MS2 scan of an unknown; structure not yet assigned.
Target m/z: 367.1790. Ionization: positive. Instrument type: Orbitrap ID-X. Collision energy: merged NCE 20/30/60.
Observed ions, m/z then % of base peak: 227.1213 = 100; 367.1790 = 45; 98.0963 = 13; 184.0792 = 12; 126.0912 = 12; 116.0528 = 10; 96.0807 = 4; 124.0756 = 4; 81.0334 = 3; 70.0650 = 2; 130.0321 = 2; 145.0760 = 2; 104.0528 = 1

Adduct [M+H]+ -> M = 367.1790 - 1.0073 = 366.1717 Da
29 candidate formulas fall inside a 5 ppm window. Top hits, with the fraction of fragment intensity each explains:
C12H27ClN8OS 0.0 ppm, 99%
C11H27N8O2PS +0.5 ppm, 99%
C17H26N4O3S -2.3 ppm, 100%
C17H26N4O3S (-2.3 ppm, RDBE 7) gives the best fit to the product ions.
MS2 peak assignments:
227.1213 C11H19N2OS+, loss of C6H8N2O2
184.0792 C9H14NOS+, loss of C8H13N3O2
126.0912 C7H12NO+, loss of C10H15N3O2S
124.0756 C7H10NO+, loss of C10H17N3O2S
116.0528 C5H10NS+, loss of C12H17N3O3
98.0963 C6H12N+, loss of C11H15N3O3S
96.0807 C6H10N+, loss of C11H17N3O3S
Which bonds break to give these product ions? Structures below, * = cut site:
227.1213 *CN1CCCC(C(=O)N2CCSCC2)C1
126.0912 *CN1CCCC(C(*)=O)C1
124.0756 *CN1CCCC(C(*)=O)C1
98.0963 *CN1CCCC(*)C1
The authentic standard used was 4-(1-{[5-(oxolan-3-yl)-1,3,4-oxadiazol-2-yl]methyl}piperidine-3-carbonyl)thiomorpholine, C17H26N4O3S, SMILES O=C(C1CCCN(Cc2nnc(C3CCOC3)o2)C1)N1CCSCC1.
